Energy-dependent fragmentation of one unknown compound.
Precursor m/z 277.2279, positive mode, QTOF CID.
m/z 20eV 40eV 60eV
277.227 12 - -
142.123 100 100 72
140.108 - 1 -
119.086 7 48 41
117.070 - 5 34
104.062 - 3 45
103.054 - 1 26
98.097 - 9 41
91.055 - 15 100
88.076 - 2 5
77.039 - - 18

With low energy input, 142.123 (C8H16NO+) is the prominent product ion; with high energy input, 91.055 (C7H7+) is.
Adduct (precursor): [M+H]+
Note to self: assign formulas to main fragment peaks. 142.123 C8H16NO+, 119.086 C9H11+, 117.070 C9H9+, 104.062 C8H8+, 103.054 C8H7+, 98.097 C6H12N+, 91.055 C7H7+, 77.039 C6H5+
Candidate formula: C17H28N2O
Substance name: 2-[4-({[(4-ethylphenyl)methyl]amino}methyl)piperidin-1-yl]ethan-1-ol
Which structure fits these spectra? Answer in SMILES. CCc1ccc(CNCC2CCN(CCO)CC2)cc1
